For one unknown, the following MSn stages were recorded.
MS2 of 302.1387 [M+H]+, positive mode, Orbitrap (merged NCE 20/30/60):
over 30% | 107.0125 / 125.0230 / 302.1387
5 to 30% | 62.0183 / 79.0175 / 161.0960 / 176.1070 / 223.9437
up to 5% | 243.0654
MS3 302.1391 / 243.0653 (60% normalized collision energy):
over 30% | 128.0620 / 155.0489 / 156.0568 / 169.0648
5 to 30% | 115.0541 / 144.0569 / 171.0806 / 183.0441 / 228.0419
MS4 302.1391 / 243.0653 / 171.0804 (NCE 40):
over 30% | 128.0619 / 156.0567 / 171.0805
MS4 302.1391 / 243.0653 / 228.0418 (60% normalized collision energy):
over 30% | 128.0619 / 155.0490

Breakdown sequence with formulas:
C17H20NO4+, minus C3H9N gives C14H11O4+, minus C2O3 gives C12H11O+
C17H20NO4+, minus C3H9N gives C14H11O4+, minus CH3 gives C13H8O4+
What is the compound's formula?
C17H19NO4
Proposed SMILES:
c1c(OC)cccc1C1CCCN1Cc1cc(C(=O)O)co1
